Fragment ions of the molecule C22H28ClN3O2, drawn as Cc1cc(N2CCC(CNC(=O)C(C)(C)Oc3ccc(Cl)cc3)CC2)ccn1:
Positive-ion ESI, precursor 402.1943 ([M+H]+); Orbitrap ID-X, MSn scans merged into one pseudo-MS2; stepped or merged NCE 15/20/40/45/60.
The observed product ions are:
402.194 : 100
275.199 : 5
274.192 : 13
216.150 : 5
204.149 : 23
189.138 : 19
175.123 : 75
135.091 : 6
121.076 : 26
109.076 : 3
94.065 : 6
93.057 : 12
